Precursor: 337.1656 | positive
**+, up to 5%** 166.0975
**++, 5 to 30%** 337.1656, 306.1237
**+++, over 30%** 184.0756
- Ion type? [M+H]+
- Elemental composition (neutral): C19H20N4O2
- Which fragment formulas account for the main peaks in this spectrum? 306.1237 C18H16N3O2+; 184.0756 C12H10NO+
- List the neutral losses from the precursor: CH5N (methylamine) to 306.1237
- Best-matching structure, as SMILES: CCn1ccc(C(=O)N(C)Cc2cccnc2Oc2ccccc2)n1
- Which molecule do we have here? 1-ETHYL-N-METHYL-N-[(2-PHENOXYPYRIDIN-3-YL)METHYL]-1H-PYRAZOLE-3-CARBOXAMIDE
- Instrument: Orbitrap ID-X
- Which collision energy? NCE 20%
